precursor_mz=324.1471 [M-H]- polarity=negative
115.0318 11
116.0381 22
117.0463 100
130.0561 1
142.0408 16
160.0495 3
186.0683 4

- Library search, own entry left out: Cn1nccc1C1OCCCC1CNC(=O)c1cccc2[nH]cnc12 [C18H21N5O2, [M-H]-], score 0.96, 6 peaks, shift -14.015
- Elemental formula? C17H19N5O2
- Calculated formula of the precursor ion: C17H18N5O2-
- Which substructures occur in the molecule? amide, benzene ring, imidazole, pyrazole
- In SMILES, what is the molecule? Cn1cc(C2OCCCC2NC(=O)c2cccc3[nH]cnc23)cn1
- Which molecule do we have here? N-[(2R,3S)-2-(1-methyl-1H-pyrazol-4-yl)oxan-3-yl]-1H-1,3-benzodiazole-4-carboxamide
- Instrument: Bruker timsTOF Pro 2
- Collision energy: 60 eV
- CCS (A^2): 177.3
